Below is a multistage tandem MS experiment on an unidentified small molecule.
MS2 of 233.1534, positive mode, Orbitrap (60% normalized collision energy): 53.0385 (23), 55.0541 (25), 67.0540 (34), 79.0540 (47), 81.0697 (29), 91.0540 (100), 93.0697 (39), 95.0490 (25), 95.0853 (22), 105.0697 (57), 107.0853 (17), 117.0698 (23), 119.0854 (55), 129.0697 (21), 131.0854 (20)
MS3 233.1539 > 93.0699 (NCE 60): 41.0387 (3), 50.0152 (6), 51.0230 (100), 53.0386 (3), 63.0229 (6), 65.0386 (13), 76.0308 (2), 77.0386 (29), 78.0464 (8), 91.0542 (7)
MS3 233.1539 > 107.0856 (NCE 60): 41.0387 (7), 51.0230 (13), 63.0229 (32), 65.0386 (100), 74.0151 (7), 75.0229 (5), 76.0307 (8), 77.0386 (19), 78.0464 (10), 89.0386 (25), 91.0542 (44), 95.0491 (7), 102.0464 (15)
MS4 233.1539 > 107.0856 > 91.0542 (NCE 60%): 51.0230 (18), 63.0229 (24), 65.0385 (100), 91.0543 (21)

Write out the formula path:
C15H21O2+ -(C8H12O2)-> C7H9+
C15H21O2+ -(C7H10O2)-> C8H11+ -(CH4)-> C7H7+
1. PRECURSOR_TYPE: [M+H-H2O]+
2. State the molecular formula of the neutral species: C15H22O3
3. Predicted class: Terpene lactones
4. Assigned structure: C=CC(C)(O)CCC=C(C)C1CC=C(C)C(=O)O1
